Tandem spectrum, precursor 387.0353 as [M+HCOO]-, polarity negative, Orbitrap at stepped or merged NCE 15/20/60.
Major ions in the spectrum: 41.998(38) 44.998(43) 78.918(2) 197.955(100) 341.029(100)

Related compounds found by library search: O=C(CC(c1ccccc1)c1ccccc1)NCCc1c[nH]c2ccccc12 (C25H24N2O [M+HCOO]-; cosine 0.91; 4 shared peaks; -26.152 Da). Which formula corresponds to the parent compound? C17H15BrN2O. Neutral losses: CH2O2 (formic acid from the adduct) to 341.029. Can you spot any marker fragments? 78.918 = bromide; 41.998 = cyanate. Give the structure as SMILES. c1c(CNC(=O)c2ccc(Br)cc2)ccc2[nH]c(C)cc12.
